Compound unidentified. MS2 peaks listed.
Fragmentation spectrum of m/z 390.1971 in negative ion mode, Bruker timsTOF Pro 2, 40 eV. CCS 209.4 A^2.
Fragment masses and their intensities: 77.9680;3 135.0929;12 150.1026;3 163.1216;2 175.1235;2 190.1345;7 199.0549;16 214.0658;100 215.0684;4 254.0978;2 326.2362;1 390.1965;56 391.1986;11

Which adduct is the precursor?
[M-H]-
What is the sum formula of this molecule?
C19H29N5O2S
Structure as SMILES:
CC1CCCc2nc(S(=O)(=O)NC3CCc4nc(C(C)(C)C)cn4C3)cn21
